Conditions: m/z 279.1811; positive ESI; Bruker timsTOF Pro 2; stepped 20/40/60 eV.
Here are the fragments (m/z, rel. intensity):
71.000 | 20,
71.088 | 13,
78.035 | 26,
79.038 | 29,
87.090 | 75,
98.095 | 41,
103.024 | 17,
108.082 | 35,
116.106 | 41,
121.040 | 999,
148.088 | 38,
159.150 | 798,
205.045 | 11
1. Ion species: [M+H]+
2. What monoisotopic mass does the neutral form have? 278.1743
3. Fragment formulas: 159.150 C8H19N2O+, 121.040 C6H5N2O+, 116.106 C6H14NO+
4. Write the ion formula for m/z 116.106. C6H14NO+
5. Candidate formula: C14H22N4O2
6. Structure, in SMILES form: CCC(CO)N1CCN(C(=O)Nc2cccnc2)CC1
